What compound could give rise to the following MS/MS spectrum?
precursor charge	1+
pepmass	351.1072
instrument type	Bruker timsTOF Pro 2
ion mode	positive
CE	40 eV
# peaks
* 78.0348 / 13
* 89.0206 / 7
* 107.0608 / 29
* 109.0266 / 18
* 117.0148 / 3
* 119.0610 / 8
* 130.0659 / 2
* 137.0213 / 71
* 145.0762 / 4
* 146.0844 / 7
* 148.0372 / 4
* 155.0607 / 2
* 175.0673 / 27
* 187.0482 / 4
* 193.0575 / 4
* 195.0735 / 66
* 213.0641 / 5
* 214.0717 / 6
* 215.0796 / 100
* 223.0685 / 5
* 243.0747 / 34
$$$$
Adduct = [M+H]+
Precursor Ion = C16H14F3N4O2+
Formula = C16H13F3N4O2
Rdbe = 11
Groups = aniline nitrogen, pyridine, pyrrolidine, furan, trifluoromethyl
Smiles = o1nc(-c2ccco2)nc1C1(C(F)(F)F)CCN(c2ccccn2)C1
